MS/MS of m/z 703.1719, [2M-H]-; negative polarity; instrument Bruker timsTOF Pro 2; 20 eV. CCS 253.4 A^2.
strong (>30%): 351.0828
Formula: C16H17FN2O4S. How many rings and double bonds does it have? 9.
